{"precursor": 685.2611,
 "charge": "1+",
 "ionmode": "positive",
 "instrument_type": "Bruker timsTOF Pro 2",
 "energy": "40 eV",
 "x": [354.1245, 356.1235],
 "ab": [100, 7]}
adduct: [2M+Na]+
formula: C17H21N3O2S
fragments: 354.1245 C17H21N3NaO2S+
rdbe: 9
